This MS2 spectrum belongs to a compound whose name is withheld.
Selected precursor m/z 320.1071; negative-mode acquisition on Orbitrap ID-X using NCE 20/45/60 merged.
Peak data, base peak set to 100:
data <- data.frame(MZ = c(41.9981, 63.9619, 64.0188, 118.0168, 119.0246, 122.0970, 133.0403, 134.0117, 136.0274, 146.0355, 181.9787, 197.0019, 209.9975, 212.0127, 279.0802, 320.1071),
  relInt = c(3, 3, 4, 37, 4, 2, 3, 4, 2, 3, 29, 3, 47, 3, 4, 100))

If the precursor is [M-H]-, then M = 320.1071 + 1.0073 = 321.1144 Da.
Candidates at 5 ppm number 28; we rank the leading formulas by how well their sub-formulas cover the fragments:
C15H19N3O3S -1.0 ppm, 100%
C12H20FN3O4S -4.6 ppm, 64%
C7H21ClFN7O2S -1.9 ppm, 62%
C13H21F2N3S2 -0.4 ppm, 60%
C9H18F3N3O6 -1.2 ppm, 58%
A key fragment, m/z 279.0802, matches C13H15N2O3S- derived from C15H19N3O3S and has no counterpart in C12H20FN3O4S.
Record: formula C15H19N3O3S; mass accuracy -1.0 ppm; RDBE 8; chosen by fragment support.
Main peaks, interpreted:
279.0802 C13H15N2O3S-, loss of acetonitrile (C2H3N)
209.9975 C7H4N3O3S-, loss of C8H14
181.9787 C6H2N2O3S-, loss of C9H16N
133.0403 C7H5N2O-, loss of C8H13NO2S
119.0246 C6H3N2O-, loss of C9H15NO2S
118.0168 C6H2N2O-, loss of C9H16NO2S
Annotated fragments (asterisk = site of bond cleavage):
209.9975 *NS(=O)(=O)c1cnc2onc(C)c2c1
181.9787 *c1noc2ncc(S(*)(=O)=O)cc12
133.0403 *c1cnc2onc(C)c2c1
119.0246 *c1cnc2onc(*)c2c1
With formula C15H19N3O3S, the structure that explains the spectrum is Cc1noc2ncc(S(=O)(=O)NCCC3=CCCCC3)cc12.
